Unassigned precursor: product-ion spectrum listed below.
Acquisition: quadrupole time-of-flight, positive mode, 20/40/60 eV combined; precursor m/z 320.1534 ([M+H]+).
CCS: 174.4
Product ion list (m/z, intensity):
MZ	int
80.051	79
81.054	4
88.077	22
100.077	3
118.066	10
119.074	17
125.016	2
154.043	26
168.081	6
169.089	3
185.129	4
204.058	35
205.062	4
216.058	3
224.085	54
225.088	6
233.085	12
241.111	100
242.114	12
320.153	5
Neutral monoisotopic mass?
319.1451
Precursor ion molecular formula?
C17H23ClN3O+
What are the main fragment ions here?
241.111 C12H18ClN2O+; 224.085 C12H15ClNO+; 80.051 C5H6N+
Determine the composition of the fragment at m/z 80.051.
C5H6N+
Name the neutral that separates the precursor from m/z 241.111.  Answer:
C5H5N
MolecularFormula:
C17H22ClN3O
How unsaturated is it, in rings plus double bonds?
8
What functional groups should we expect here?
secondary amine, tertiary amine, benzene ring, morpholine, aryl chloride
What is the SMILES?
c1(C(CNCc2cc[nH]c2)N2CCOCC2)cccc(Cl)c1
